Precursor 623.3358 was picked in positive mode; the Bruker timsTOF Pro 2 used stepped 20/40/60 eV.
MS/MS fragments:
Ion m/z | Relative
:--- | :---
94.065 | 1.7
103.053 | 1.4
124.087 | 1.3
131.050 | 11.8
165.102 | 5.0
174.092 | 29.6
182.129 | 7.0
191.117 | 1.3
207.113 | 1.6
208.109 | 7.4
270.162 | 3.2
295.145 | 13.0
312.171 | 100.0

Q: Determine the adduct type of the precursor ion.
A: [2M+H]+
Q: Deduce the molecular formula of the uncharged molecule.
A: C18H21N3O2
Q: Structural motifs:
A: lactam, tertiary amine, benzene ring, pyridine
Q: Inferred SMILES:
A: Cn1ccc(CN2CCNC(=O)CC2c2ccccc2)cc1=O
Q: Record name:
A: 1-[(1-methyl-2-oxo-1,2-dihydropyridin-4-yl)methyl]-7-phenyl-1,4-diazepan-5-one
